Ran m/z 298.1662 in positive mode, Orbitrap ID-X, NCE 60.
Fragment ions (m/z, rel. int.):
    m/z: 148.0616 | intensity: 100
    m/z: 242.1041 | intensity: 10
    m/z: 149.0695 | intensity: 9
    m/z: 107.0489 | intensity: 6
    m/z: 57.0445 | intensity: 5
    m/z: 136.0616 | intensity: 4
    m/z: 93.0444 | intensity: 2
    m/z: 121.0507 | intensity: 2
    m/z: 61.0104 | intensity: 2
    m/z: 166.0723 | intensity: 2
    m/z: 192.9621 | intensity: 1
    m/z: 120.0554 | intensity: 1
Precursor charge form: [M+H]+
What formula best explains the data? C16H19N5O
Structure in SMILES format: CC(C)(C)n1nc(Cc2ccccc2O)c2c(N)ncnc21
What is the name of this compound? 2OH-BNPP1
